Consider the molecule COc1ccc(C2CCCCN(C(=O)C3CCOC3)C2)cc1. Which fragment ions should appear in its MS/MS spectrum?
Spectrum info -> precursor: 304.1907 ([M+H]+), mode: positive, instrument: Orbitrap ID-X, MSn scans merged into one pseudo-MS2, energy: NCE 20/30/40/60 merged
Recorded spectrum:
strong (>30%): 78.046 121.065 206.154 304.191
medium (5-30%): 43.054 51.023 65.038 71.049 77.038 81.070 91.054 95.049 98.096 99.044 128.070 133.101 147.080 161.096 189.127 196.133
